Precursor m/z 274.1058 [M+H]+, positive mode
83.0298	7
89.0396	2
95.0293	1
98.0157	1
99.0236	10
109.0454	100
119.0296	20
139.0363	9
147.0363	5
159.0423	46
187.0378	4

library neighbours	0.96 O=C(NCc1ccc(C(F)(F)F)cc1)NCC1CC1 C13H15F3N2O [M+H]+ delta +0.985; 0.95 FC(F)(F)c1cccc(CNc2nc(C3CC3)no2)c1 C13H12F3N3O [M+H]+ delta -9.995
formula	C13H14F3NO2
precursor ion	C13H15F3NO2+
fragments	187.0378 C9H6F3O+; 159.0423 C8H6F3+; 119.0296 C8H4F+
smiles	Cc1ccc(C(=O)NC2CC(O)C2)cc1C(F)(F)F
instrument	Bruker timsTOF Pro 2
collision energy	60 eV
